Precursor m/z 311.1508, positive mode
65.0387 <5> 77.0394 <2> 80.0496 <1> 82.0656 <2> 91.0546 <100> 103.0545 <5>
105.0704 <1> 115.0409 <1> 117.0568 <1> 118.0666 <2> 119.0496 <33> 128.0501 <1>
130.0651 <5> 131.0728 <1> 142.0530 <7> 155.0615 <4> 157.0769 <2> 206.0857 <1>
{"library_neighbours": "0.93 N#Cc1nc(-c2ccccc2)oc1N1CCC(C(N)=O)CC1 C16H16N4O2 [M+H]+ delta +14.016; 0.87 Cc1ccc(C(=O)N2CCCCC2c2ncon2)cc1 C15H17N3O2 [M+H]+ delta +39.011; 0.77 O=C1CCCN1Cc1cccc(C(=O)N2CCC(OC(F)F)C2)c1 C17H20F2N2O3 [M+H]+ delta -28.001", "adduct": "[M+H]+", "formula": "C17H18N4O2", "fragments": "142.0530 C9H6N2+, 130.0651 C9H8N+, 91.0546 C7H7+", "smiles": "Cc1ccc(-c2nc(C#N)c(N3CCC(C(N)=O)CC3)o2)cc1", "instrument": "Bruker timsTOF Pro 2", "collision_energy": "60 eV", "ccs": "178.9"}
